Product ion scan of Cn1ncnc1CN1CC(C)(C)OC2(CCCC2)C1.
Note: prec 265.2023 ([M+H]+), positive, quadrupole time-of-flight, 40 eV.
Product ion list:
{"peaks": {"72.081": [5, "C4H10N+"], "79.055": [4, "C6H7+"], "81.070": [14, "C6H9+"], "84.056": [19, "C3H6N3+"], "84.081": [16, "C5H10N+"], "96.056": [3, "C4H6N3+"], "98.097": [18, "C6H12N+"], "110.097": [6, "C7H12N+"], "124.113": [3, "C8H14N+"], "152.144": [27, "C10H18N+"], "182.155": [100, "C11H20NO+"]}}
